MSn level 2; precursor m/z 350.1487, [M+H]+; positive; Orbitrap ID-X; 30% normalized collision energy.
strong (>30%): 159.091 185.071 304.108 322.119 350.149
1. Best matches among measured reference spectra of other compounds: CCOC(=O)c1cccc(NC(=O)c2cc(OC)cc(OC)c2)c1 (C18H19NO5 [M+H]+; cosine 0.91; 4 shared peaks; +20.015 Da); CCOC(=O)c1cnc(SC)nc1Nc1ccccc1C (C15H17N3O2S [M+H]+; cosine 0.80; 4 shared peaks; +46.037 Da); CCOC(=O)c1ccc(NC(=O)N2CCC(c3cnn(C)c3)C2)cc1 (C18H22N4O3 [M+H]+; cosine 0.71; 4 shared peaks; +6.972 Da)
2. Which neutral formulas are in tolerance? C10H25FN3O7P (0.0 ppm), C20H19N3O3 (-3.5 ppm), C8H16F5N9O (+4.7 ppm); 33 CHNOPSFCl formulas within 5 ppm
3. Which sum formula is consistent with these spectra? C20H19N3O3
4. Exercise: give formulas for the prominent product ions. 322.119 C18H16N3O3+; 304.108 C18H14N3O2+; 185.071 C11H9N2O+; 159.091 C10H11N2+
5. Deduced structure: C(C)OC(=O)c1cccc(NC(=O)c2cc(C)nn2-c2ccccc2)c1
6. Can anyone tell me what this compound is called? ETHYL 3-(3-METHYL-1-PHENYL-1H-PYRAZOLE-5-AMIDO)BENZOATE
